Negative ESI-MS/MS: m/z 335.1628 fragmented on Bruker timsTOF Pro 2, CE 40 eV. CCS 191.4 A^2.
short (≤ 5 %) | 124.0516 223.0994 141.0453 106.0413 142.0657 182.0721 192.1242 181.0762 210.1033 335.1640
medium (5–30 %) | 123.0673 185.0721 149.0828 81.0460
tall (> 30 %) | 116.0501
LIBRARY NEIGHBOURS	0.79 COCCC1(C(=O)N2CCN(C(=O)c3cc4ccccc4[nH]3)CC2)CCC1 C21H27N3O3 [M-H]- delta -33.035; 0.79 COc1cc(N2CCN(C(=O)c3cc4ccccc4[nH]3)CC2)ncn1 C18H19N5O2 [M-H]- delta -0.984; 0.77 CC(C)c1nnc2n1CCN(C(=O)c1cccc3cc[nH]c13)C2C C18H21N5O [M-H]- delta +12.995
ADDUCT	[M-H]-
CANDIDATE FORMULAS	C18H20N6O (+0.6 ppm), C17H24N2O5 (+4.6 ppm), C15H24N6OS (-9.4 ppm), C9H23F3N6O4 (-9.6 ppm); 41 CHNOPSFCl formulas within 10 ppm
FORMULA	C18H20N6O
GROUPS	amide, benzene ring, indole, piperazine, pyrimidine
SMILES	Cc1cc(N2CCN(C(=O)c3cc4ccccc4[nH]3)CC2)nc(N)n1
